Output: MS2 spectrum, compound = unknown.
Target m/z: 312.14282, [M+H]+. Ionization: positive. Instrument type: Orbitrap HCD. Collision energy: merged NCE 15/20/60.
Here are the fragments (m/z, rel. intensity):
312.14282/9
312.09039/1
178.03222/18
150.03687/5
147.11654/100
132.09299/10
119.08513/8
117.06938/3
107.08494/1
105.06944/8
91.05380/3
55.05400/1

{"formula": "C19H21NOS", "smiles": "CC(C)(C)c1ccc(CN2C(=O)CSc3ccccc32)cc1"}
